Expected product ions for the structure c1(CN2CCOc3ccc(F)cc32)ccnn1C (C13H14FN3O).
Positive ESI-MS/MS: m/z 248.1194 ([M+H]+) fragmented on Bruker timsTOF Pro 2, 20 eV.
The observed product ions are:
LARGE [over 30%] at m/z 95.061 96.069 166.067 248.120.
MEDIUM [5 to 30%] at m/z 83.061 153.059.
Ion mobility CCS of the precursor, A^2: 156.3
